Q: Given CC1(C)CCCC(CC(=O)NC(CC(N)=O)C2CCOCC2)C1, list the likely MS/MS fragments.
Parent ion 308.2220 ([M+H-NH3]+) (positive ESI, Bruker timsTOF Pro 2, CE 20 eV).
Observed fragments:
93.070; 6%
97.065; 7%
114.092; 99%
125.133; 6%
139.076; 15%
153.128; 13%
156.102; 43%
170.154; 5%
266.212; 20%
308.222; 100%
CCS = 176.0
